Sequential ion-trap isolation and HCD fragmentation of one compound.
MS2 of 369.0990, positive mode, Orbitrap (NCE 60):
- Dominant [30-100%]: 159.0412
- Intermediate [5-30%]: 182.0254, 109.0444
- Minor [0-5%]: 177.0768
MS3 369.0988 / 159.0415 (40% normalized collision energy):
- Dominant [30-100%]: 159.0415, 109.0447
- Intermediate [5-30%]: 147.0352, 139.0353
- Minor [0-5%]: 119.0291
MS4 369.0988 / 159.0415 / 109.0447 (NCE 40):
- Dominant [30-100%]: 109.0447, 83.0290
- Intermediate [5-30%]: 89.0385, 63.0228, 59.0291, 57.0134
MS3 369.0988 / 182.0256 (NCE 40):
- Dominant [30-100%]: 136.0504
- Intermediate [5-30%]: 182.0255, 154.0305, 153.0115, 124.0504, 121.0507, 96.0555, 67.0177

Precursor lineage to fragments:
C16H16F3N4OS+, minus C8H10N4OS gives C8H6F3+, minus CF2 gives C7H6F+
C16H16F3N4OS+, minus C10H10F3 gives C6H6N4OS+
Give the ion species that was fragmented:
[M+H]+
Based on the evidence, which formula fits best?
C16H15F3N4OS
SMILES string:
CCCc1cc(=O)nc2[nH]nc(SCc3cccc(C(F)(F)F)c3)n12
